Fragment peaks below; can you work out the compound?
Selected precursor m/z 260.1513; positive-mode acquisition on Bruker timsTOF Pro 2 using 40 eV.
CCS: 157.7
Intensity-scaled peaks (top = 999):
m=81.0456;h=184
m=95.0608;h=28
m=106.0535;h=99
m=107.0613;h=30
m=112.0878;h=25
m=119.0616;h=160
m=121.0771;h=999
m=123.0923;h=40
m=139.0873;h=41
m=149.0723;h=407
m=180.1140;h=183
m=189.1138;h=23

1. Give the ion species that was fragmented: [M+H]+
2. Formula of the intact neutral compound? C13H17N5O
3. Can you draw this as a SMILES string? CN(Cc1ncc[nH]1)C(=O)C1CCCc2nccn21
